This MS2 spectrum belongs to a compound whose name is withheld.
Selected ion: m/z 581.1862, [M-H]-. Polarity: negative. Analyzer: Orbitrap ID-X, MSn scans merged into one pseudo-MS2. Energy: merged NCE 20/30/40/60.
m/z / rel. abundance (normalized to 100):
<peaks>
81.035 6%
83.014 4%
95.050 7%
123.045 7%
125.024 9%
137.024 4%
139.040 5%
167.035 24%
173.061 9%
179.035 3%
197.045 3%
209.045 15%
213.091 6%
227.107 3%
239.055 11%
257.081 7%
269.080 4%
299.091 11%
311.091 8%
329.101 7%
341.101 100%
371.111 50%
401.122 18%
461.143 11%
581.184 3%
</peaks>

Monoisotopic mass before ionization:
582.1949
Which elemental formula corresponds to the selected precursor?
C27H33O14-
Annotate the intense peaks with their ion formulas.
401.122 C21H21O8-; 371.111 C20H19O7-; 341.101 C19H17O6-
The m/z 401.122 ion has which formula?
C21H21O8-
Losses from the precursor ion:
C6H12O6 (a hexose) to 401.122
Anyone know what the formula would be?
C27H34O14
Ring/double-bond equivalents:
11
What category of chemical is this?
Linear 1,3-diarylpropanoids / Chalcones and dihydrochalcones
Functional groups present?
ketone, phenol, alcohol, benzene ring
Best-matching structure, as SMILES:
O=C(CCc1ccccc1)c1c(O)c(C2OC(CO)C(O)C(O)C2O)c(O)c(C2OC(CO)C(O)C(O)C2O)c1O
